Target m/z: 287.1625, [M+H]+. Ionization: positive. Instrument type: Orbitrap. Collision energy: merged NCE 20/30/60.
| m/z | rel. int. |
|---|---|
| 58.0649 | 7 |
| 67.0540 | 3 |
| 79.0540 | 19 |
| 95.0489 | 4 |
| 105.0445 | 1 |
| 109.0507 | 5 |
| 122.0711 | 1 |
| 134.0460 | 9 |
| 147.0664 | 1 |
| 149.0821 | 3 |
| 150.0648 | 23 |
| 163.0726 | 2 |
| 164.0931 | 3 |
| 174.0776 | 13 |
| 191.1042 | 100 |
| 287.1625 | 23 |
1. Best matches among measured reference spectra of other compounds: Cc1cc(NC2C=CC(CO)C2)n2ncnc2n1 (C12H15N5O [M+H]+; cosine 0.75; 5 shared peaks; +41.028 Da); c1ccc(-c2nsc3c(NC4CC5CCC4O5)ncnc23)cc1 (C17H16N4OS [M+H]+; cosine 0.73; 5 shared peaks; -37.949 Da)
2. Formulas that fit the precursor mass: C13H22F4O2 (-1.3 ppm), C14H18N6O (+3.5 ppm), C8H20F2N6O3 (-4.4 ppm); 8 CHNOPSFCl formulas within 5 ppm
3. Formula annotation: C14H18N6O
4. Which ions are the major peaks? 191.1042 C8H11N6+, 174.0776 C8H8N5+, 150.0648 C5H6N6+, 134.0460 C5H4N5+, 79.0540 C6H7+
5. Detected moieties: alcohol; imidazole; pyrimidine
6. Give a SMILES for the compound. Nc1nc(NC2CC2)c2ncn(C3C=CC(CO)C3)c2n1
7. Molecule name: abacavir
